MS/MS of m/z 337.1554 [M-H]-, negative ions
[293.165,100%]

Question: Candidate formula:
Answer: C20H22N2O3
Question: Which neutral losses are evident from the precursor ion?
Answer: CO2 (carbon dioxide) to 293.165
Question: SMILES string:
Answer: c1cccc(C(NC(=O)c2cccc(CN3CCCC3)c2)C(=O)O)c1
Question: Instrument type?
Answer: Bruker timsTOF Pro 2
Question: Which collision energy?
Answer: 20 eV
Question: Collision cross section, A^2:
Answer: 278.3
